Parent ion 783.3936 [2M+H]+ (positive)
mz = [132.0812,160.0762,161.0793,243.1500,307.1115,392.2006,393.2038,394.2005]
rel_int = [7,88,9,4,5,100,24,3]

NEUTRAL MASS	391.1930
FORMULA	C20H29N3O3S
GROUPS	amide, aniline nitrogen, sulfonamide, benzene ring, piperidine
SMILES	CN1CCc2ccc(C(=O)N3CCCC(S(=O)(=O)NC4CCCC4)C3)cc21
INSTRUMENT	Bruker timsTOF Pro 2
COLLISION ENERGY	20/40/60 eV combined
CCS	267.9
